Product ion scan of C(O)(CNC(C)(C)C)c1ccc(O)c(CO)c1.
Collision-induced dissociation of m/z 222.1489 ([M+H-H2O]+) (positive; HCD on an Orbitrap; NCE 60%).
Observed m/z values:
55.018 29
57.070 55 C4H9+
79.054 49 C6H7+
80.049 18 C5H6N+
81.033 9 C5H5O+
91.054 83 C7H7+
93.069 54 C7H9+
95.049 42 C6H7O+
103.054 54 C8H7+
105.057 7 C7H7N+
106.065 7 C7H8N+
117.057 7 C8H7N+
118.065 16 C8H8N+
120.080 31 C8H10N+
121.064 100 C8H9O+
130.065 63 C9H8N+
131.049 10 C9H7O+
133.052 60 C8H7NO+
148.075 30 C9H10NO+
